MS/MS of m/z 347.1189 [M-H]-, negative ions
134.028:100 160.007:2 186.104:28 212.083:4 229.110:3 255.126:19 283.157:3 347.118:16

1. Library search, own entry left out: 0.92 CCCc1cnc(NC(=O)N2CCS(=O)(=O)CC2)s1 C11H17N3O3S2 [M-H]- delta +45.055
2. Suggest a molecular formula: C16H20N4O3S
3. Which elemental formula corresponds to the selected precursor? C16H19N4O3S-
4. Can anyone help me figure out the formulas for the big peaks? 283.157 C16H19N4O-; 255.126 C14H15N4O-; 229.110 C12H13N4O-; 212.083 C12H10N3O-; 186.104 C11H12N3-; 134.028 C4H8NO2S-
5. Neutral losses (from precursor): O2S (sulfur dioxide) to 283.157
6. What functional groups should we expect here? sulfone; urea; benzene ring; pyrazole
7. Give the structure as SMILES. C(=O)(Nc1cc(C)n(-c2ccc(C)cc2)n1)N1CCS(=O)(=O)CC1
8. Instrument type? Bruker timsTOF Pro 2
9. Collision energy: 20 eV
10. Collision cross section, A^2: 193.0
